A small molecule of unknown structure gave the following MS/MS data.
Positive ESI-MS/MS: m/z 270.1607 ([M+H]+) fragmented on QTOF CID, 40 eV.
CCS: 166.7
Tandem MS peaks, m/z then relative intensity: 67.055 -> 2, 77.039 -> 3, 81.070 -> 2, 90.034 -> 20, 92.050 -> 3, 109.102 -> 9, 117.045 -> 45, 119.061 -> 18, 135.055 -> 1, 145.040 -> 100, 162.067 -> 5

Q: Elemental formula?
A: C16H19N3O
Q: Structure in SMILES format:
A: Cc1nc(-c2ccccc2)ccc1C(=O)NC(C)CN
